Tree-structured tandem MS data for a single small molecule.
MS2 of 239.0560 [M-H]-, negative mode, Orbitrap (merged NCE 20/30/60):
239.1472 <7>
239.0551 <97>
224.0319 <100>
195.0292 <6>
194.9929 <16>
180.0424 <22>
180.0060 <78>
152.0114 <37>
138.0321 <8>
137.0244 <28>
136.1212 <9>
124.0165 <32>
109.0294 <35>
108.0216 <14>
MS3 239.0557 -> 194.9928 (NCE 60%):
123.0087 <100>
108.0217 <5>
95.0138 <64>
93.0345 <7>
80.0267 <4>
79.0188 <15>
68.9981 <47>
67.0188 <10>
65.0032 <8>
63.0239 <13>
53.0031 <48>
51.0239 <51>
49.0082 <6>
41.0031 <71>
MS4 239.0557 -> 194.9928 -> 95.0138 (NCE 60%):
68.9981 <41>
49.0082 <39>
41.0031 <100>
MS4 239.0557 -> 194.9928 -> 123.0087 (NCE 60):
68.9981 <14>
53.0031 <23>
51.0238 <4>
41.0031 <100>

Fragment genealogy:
C11H11O6- -(C3H8)-> C8H3O6- -(C3O4)-> C5H3O2-
C11H11O6- -(C3H8)-> C8H3O6- -(C2O3)-> C6H3O3-
1. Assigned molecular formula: C11H12O6
2. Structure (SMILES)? Oc1cc2c(c(O)c1OC)C(C(C)O)OC2=O
